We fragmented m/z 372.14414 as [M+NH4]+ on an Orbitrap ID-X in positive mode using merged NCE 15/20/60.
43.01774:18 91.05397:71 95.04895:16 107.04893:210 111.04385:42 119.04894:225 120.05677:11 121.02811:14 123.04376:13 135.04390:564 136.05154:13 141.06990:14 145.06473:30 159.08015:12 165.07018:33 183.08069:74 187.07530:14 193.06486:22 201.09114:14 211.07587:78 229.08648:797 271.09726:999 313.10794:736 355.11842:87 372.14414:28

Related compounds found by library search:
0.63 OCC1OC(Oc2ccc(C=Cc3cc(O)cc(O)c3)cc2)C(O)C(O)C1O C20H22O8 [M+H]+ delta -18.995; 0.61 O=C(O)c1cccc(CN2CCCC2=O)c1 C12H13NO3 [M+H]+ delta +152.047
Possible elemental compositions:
C20H18O6 (-0.1 ppm), C11H20F2N6OS2 (-1.4 ppm), C14H19FN6S2 (+1.8 ppm), C9H21ClF2N4O6 (-4.1 ppm); 52 CHNOPSFCl formulas within 5 ppm
So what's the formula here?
C20H18O6
Proposed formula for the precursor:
C20H22NO6+
Identify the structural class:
Stilbenes
What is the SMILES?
CC(=O)Oc1ccc(C=Cc2cc(OC(C)=O)cc(OC(C)=O)c2)cc1
Q: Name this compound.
triacetylresveratrol
